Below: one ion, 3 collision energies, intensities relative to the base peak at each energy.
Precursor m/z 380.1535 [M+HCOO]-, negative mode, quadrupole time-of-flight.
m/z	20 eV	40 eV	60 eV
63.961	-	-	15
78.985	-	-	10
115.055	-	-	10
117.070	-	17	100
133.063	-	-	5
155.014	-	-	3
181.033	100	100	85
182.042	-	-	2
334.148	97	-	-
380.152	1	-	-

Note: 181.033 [C9H9O2S-] is the top peak at low CE, replaced by 117.070 [C9H9-] once the energy is high.
fragments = 334.148 C18H24NO3S-; 181.033 C9H9O2S-; 117.070 C9H9-; 63.961 O2S-
formula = C18H25NO3S
name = N-(3,4-dimethylcyclohexyl)-1,1-dioxo-3,4-dihydro-2H-1lambda6-benzothiopyran-4-carboxamide
smiles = CC1CCC(NC(=O)C2CCS(=O)(=O)c3ccccc32)CC1C
